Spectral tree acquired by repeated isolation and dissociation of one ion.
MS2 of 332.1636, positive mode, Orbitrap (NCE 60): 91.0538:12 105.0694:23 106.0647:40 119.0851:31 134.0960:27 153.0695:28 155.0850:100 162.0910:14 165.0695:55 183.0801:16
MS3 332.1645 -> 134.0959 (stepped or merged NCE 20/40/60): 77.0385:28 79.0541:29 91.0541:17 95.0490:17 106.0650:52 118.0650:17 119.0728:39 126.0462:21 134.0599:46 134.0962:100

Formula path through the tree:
C22H22NO2+ -(C13H10O2)-> C9H12N+
{"adduct": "[M+H]+", "formula": "C22H21NO2", "smiles": "CCc1ccc(NC(=O)COc2ccccc2-c2ccccc2)cc1"}
